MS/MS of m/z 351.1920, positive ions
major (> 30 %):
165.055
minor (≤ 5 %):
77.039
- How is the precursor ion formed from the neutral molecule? [M+H]+
- What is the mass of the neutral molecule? 350.1842
- Which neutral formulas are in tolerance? C18H32ClFOS (+0.2 ppm), C18H26N2O5 (+1.6 ppm), C16H31O6P (-3.1 ppm), C16H31FN2OS2 (-4.2 ppm); 44 CHNOPSFCl formulas within 10 ppm
- Composition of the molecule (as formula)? C18H26N2O5
- Assign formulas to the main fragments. 165.055 C9H9O3+
- Structure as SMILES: COc1cc(CN2CCCC(O)(CC(=O)N(C)C)C2)cc2c1OCO2
- MS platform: Bruker timsTOF Pro 2
- Which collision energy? 40 eV
- Collision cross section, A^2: 184.3
